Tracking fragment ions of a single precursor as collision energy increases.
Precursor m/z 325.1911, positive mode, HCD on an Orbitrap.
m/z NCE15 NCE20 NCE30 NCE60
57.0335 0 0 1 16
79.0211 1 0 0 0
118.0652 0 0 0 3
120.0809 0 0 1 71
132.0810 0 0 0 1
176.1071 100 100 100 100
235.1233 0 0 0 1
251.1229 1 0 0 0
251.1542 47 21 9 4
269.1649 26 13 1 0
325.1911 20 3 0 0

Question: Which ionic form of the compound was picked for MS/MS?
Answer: [M+H]+
Question: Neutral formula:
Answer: C20H24N2O2
Question: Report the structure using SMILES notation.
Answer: CCC(=O)N(CCN(C(=O)CC)c1ccccc1)c1ccccc1
